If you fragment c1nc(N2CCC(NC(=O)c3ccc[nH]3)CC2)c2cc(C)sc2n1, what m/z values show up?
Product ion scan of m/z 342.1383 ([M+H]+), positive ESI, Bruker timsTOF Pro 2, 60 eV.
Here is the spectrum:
mz,intensity
94.0288,5
124.0220,4
149.0175,14
151.0332,21
166.0439,4
178.0442,100
180.0401,6
204.0593,5
232.0905,5
249.1172,9
275.0964,2
CCS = 186.3
